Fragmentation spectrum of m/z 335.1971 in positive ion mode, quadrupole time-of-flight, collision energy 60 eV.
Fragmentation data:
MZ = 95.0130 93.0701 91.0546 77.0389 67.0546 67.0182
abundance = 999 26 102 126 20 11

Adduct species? [M+H]+
Molecular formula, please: C18H26N2O4
Candidate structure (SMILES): C(C)OC1CC(NC(=O)CCCNC(=O)c2ccco2)C12CCC2
